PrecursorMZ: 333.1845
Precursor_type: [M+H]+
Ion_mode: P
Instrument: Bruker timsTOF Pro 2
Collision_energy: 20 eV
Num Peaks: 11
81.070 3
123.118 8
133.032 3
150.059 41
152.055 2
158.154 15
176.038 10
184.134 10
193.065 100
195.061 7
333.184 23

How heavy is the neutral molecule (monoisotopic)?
332.1770
Formula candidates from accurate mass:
C15H28N2O4S (+0.7 ppm), C15H25F5O2 (-0.7 ppm), C18H27F3S (-4.0 ppm), C13H27F3N2O2S (+8.1 ppm); 32 CHNOPSFCl formulas within 10 ppm
Formula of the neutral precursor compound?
C15H28N2O4S
Identify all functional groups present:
sulfone; alcohol; urea
Any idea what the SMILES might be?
CC(CO)(NC(=O)NCC1CCS(=O)(=O)C1)C1CCCCC1
